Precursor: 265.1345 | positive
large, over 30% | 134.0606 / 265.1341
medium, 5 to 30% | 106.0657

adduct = [M+H-NH3]+
formula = C17H19N3O
rdbe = 10
name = N-[(1R,2R)-1-amino-2,3-dihydro-1H-inden-2-yl]-2,6-dimethylpyridine-3-carboxamide
smiles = c1(C)nc(C)ccc1C(=O)NC1Cc2ccccc2C1N
instrument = Bruker timsTOF Pro 2
collision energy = 20 eV
